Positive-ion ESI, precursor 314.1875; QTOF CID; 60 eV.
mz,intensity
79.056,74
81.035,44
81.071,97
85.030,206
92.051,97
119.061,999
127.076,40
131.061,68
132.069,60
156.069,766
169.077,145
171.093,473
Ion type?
[M+H]+
Molecular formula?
C18H23N3O2
Putative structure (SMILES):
O=C(CCC1CCCO1)N1CCCC1c1nc2ccccc2[nH]1
